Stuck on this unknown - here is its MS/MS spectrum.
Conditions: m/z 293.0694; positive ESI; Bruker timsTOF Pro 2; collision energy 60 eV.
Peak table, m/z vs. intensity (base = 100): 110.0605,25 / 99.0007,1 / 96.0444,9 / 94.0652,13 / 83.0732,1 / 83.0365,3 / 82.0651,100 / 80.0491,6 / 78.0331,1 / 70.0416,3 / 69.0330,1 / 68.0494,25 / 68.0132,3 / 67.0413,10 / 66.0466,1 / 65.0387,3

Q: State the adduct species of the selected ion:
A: [M+H]+
Q: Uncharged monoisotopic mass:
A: 292.0615
Q: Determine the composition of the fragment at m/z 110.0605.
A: C6H8NO+
Q: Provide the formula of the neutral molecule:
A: C14H13ClN2O3
Q: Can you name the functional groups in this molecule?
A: methoxy, nitrile, benzene ring, aryl chloride
Q: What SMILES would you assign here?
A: Cc1noc(C)c1COc1c(Cl)cc(C#N)cc1OC
